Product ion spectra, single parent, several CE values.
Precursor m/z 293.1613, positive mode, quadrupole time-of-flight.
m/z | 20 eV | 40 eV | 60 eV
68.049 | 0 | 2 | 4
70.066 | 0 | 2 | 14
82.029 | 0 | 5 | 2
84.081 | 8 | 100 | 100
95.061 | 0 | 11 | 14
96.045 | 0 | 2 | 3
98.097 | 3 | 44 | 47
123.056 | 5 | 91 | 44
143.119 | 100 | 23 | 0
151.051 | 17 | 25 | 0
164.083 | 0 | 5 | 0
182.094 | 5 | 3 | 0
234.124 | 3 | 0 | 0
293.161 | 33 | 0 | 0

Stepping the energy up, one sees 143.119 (C7H15N2O+) lose its lead to 84.081 (C5H10N+).
adduct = [M+H]+
fragments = 151.051 C7H7N2O2+; 143.119 C7H15N2O+; 123.056 C6H7N2O+; 98.097 C6H12N+; 95.061 C5H7N2+; 84.081 C5H10N+; 70.066 C4H8N+
formula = C14H20N4O3
smiles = Cc1nc(C(=O)N(C)C2CCCCNC2=O)c(=O)[nH]c1C
